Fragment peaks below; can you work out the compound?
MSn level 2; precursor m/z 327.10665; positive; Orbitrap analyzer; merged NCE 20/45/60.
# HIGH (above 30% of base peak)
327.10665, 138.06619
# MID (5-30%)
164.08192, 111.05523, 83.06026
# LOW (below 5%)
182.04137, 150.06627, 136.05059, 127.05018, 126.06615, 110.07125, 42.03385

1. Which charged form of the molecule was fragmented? [M+H]+
2. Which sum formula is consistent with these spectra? C14H13F3N4O2
3. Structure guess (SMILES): c1(C(F)(F)F)cc(OC2CN(c3nccn(C)c3=O)C2)ccn1
